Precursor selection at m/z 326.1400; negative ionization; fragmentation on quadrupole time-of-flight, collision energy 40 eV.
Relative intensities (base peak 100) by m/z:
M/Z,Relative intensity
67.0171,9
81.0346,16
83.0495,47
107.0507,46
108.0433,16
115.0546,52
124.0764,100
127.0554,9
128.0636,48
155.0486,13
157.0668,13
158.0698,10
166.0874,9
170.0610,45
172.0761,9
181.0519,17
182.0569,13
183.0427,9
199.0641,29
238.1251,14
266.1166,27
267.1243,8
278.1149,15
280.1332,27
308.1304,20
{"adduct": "[M-H]-", "neutral_mass": "327.1471", "precursor_ion": "C19H20NO4-", "fragments": "128.0636 C10H8-; 124.0764 C7H10NO-; 115.0546 C9H7-", "formula": "C19H21NO4", "rdbe": "10", "groups": "carboxylic acid; amide; benzene ring; furan", "smiles": "Cc1ccc(C(C)NC(=O)CC2(C(=O)O)Cc3ccccc3C2)o1"}
